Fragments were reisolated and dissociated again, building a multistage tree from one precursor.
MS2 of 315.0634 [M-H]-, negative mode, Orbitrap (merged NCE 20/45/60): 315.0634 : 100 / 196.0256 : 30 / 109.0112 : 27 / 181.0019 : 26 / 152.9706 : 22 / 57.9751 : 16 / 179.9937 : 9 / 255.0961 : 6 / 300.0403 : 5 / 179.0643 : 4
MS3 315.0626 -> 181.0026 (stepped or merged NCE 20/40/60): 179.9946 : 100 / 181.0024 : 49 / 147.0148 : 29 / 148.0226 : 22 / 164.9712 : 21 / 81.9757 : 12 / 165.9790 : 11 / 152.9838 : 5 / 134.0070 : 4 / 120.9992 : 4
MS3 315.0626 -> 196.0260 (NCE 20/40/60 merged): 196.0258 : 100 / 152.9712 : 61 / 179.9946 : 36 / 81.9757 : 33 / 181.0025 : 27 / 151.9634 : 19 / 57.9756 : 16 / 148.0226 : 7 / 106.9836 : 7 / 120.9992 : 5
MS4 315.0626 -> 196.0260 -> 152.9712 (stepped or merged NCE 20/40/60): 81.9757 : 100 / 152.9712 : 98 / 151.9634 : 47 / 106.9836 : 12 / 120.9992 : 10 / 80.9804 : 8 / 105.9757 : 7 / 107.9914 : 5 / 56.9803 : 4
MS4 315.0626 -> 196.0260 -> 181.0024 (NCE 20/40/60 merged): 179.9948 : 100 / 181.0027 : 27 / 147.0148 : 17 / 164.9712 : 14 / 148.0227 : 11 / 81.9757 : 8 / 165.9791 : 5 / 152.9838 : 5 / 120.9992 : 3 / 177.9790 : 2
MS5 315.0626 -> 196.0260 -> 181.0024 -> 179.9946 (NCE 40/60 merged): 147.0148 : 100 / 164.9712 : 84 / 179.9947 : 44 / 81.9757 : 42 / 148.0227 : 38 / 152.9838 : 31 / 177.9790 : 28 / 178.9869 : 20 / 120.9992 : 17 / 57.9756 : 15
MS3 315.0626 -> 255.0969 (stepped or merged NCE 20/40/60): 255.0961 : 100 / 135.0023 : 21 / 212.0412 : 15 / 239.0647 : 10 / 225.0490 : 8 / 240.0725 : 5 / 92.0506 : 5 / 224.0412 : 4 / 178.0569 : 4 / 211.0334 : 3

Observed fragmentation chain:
C16H15N2OS2- -(COS)-> C15H15N2S-
Chemical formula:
C16H16N2OS2
Annotated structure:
c1sc2[nH]c(=S)n(-c3ccccc3)c(=O)c2c1CC(C)C
